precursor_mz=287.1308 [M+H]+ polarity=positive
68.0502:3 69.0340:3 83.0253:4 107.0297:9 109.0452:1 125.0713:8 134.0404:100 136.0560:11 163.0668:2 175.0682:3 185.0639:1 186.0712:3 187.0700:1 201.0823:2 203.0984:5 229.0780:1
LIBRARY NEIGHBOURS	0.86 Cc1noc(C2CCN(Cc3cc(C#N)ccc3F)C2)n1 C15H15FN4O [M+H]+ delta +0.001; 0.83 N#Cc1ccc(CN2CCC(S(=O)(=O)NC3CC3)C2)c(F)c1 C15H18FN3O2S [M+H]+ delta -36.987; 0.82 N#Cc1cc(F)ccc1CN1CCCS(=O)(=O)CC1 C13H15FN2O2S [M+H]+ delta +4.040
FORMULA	C15H15FN4O
RDBE	10
SMILES	Cc1noc(C2CCN(Cc3cc(F)ccc3C#N)C2)n1
NAME	4-fluoro-2-{[3-(3-methyl-1,2,4-oxadiazol-5-yl)pyrrolidin-1-yl]methyl}benzonitrile
INSTRUMENT	Bruker timsTOF Pro 2
COLLISION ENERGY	40 eV
CCS	165.2
